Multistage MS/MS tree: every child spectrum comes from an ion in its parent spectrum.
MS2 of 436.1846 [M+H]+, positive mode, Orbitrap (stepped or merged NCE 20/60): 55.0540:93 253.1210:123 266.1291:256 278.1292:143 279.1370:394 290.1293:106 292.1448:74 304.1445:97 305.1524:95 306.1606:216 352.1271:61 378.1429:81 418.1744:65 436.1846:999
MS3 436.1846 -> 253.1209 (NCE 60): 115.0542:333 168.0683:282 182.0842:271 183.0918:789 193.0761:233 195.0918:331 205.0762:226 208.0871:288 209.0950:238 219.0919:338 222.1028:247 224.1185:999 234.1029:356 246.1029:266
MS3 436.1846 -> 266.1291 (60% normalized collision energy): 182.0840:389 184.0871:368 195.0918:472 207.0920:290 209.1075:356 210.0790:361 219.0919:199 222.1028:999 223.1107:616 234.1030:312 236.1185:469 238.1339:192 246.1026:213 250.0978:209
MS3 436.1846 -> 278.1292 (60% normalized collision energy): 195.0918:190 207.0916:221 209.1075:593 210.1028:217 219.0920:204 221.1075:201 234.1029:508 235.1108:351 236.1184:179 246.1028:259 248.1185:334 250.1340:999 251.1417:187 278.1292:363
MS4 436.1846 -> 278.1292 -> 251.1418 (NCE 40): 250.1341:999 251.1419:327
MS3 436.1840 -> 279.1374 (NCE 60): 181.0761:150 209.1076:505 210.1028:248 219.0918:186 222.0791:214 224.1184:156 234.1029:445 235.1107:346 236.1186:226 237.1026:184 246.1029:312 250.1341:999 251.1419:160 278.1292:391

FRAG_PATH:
C22H25F3N3O3+ -(C6H9F3O2)-> C16H16N3O+
C22H25F3N3O3+ -(C5H9F3O2)-> C17H16N3O+
Which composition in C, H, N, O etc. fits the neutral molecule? C22H24F3N3O3. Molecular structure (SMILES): Cc1cc(-c2ccc3nc(C4CCOCC4)n(CCOC(F)(F)F)c3c2)cn(C)c1=O.
